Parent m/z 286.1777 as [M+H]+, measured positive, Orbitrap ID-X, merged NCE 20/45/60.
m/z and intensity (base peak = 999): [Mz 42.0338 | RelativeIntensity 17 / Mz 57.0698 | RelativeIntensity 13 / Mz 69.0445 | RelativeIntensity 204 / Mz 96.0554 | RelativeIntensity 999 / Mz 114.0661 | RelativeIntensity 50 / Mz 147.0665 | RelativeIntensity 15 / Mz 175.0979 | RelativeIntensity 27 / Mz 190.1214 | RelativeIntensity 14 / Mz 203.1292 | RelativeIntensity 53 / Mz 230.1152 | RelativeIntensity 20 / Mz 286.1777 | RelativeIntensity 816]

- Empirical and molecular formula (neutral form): C14H19N7
- Compound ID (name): 2-tert-butyl-N-[(2-methyl-2H-1,2,3-triazol-4-yl)methyl]pyrazolo[1,5-a]pyrazin-4-amine
- Assigned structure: Cn1ncc(CNc2nccn3nc(C(C)(C)C)cc23)n1
